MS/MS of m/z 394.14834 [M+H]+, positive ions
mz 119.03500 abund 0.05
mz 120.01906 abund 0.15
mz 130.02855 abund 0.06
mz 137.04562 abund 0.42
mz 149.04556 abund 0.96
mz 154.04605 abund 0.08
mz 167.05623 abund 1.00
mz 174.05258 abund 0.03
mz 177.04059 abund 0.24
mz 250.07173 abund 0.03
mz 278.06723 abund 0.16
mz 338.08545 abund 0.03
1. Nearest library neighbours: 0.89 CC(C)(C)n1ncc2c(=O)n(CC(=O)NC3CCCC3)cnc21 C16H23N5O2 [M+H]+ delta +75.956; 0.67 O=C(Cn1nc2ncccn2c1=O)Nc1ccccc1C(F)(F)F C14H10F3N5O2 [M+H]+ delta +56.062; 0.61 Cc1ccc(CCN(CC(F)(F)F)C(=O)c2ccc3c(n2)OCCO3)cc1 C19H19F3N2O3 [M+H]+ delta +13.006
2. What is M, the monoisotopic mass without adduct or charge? 393.1413
3. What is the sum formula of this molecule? C18H18F3N5O2
4. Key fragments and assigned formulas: 177.04059 C7H5N4O2+, 154.04605 C8H6F2N+, 149.04556 C6H5N4O+, 137.04562 C5H5N4O+, 120.01906 C5H2N3O+
5. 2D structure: CC(C)(C)n1ncc2c(=O)n(CC(=O)Nc3ccccc3C(F)(F)F)cnc21
6. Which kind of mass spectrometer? Orbitrap ID-X
7. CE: 60% (normalized)
